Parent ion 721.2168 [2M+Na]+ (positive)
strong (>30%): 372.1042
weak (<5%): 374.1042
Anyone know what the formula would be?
C18H20FNO3S
MS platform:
Bruker timsTOF Pro 2
Which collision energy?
40 eV
Collision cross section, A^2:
244.9
